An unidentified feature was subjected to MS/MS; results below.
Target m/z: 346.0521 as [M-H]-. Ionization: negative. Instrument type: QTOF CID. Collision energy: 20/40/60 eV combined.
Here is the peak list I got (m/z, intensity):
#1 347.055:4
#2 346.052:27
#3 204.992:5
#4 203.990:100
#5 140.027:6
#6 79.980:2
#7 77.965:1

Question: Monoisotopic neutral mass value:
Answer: 347.0594
Question: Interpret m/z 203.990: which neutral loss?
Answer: C7H10O3
Question: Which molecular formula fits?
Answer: C14H18ClNO5S
Question: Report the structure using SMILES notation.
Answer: Cc1ccc(Cl)cc1S(=O)(=O)NCC1(C(=O)O)CCOCC1
Question: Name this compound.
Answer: 4-[(5-chloro-2-methylbenzenesulfonamido)methyl]oxane-4-carboxylic acid
